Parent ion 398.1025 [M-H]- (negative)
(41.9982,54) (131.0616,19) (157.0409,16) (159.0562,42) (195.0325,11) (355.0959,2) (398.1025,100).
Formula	C19H18ClN5O3
Diagnostic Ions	41.9982 = cyanate
Groups	amide, urea, benzene ring, aryl chloride
Smiles	c1(Cl)ccc(N2CCNC2=O)cc1C(=O)Nc1ccc2c(c1)CCN2C(N)=O
Instrument	Orbitrap ID-X, MSn scans merged into one pseudo-MS2
Collision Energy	merged NCE 20/30/40/60
